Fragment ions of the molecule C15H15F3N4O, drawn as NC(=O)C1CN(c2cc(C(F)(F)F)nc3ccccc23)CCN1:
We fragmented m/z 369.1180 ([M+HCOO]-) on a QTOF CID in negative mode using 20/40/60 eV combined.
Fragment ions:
323.1144 100
280.1061 70
211.0477 28
324.1116 17
295.1173 9
